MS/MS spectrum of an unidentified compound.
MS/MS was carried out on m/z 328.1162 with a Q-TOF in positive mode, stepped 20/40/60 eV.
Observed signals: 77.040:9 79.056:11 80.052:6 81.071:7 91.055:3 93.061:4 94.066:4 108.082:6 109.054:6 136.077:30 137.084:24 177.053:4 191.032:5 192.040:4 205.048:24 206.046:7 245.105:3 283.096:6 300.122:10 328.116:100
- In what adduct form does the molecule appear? [M+H]+
- Neutral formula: C16H16F3NO3
- Structure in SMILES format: FC(F)(F)COc1ccc(OCc2noc3c2CCCC3)cc1
